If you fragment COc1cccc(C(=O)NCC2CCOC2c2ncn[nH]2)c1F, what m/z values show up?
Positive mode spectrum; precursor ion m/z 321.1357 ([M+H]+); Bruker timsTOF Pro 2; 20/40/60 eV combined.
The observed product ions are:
77.0388	0.12 <C6H5+>
83.0490	0.05 <C5H7O+>
95.0297	0.18 <C6H4F+>
110.0170	0.16
122.0720	0.36
124.0875	0.04
125.0406	0.19 <C7H6FO+>
134.0718	0.06 <C7H8N3+>
140.0825	0.46
152.0826	0.32
153.0354	1.00 <C8H6FO2+>
321.1360	0.67 <C15H18FN4O3+>
